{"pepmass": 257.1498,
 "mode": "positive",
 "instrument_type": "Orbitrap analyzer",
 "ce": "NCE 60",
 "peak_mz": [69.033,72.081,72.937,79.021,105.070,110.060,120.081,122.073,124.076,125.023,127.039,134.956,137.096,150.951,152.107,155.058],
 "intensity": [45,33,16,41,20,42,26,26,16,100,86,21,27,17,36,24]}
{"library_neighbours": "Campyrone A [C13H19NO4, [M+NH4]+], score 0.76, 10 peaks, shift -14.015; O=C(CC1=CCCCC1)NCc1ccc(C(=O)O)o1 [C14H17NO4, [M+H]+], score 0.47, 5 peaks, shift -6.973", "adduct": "[M+NH4]+", "candidate_formulas": "C12H17NO4 (+0.9 ppm), C10H19F2NOS (+1.8 ppm), C9H18FNO5 (-3.9 ppm), C7H18ClN5O2 (+4.5 ppm), C13H13N5 (-4.7 ppm)", "formula": "C12H17NO4", "smiles": "CC(C)C(NC(C)=O)c1cc(OC)cc(=O)o1", "name": "Campyrone C", "reported_from": "Aspergillus niger"}
